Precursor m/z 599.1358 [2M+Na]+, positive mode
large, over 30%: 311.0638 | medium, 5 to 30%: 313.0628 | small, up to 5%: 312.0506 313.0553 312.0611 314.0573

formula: C12H14F2N2O2S
instrument: Bruker timsTOF Pro 2
collision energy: 40 eV
ccs: 227.4
